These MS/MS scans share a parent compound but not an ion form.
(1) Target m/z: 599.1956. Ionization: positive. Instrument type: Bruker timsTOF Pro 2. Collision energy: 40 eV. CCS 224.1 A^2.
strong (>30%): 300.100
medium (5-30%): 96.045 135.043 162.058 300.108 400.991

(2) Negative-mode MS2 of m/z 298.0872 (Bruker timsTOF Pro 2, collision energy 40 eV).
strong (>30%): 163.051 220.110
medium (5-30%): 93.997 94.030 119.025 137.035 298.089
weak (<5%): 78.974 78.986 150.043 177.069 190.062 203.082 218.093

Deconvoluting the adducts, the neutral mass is 299.0942 from 599.1956 as [2M+H]+, 299.0945 from 298.0872 as [M-H]-.
Which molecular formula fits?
C12H17N3O4S
Peak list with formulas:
from the [2M+H]+ precursor, 300.100 C12H18N3O4S+; 162.058 C6H12NO2S+; 96.045 C5H6NO+
Propose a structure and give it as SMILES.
CS(=O)(=O)N1CCCC(NC(=O)c2cccnc2O)C1
